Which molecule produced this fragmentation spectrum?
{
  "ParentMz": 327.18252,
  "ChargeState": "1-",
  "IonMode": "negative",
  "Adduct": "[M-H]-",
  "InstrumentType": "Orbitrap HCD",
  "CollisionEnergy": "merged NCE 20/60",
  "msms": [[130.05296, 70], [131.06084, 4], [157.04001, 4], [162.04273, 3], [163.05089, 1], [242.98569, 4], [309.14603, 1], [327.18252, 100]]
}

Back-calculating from [M-H]-, 327.18252 + 1.0073 yields a neutral mass of 328.1898 Da.
Of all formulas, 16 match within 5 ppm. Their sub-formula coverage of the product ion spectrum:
C18H24N4O2 -0.4 ppm, 94%
C13H25ClN8 +2.2 ppm, 86%
C15H25FN4O3 -3.9 ppm, 90%
best_formula=C18H24N4O2 ppm_error=-0.4 rdbe=9
Given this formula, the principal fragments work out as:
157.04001 C9H5N2O-, loss of C9H18N2O
131.06084 C8H7N2-, loss of C10H16N2O2
130.05296 C8H6N2-, loss of C10H17N2O2
Fragment-to-structure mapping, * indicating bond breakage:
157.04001 *C(=O)Cc1ccc2cn[nH]c2c1
131.06084 *Cc1ccc2cn[nH]c2c1
130.05296 *Cc1ccc2cn[nH]c2c1
It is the C18H24N4O2 compound drawn as CCN1CCC2OCCN(C(=O)Cc3ccc4cn[nH]c4c3)C2C1.
